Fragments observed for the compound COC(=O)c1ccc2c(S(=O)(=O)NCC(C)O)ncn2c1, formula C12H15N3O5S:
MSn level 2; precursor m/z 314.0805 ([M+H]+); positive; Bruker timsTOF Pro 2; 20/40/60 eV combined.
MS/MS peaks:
Abundant (30-100%)	136.0398 164.0350 175.0510 [C9H7N2O2+] 239.0127 [C9H7N2O4S+]
Less abundant (5-30%)	92.0498 120.0447 147.0559 [C8H7N2O+] 148.0401 177.0666 [C9H9N2O2+] 257.0229 296.0707 [C12H14N3O4S+] 314.0812 [C12H16N3O5S+]
Ion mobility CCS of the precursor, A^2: 167.6
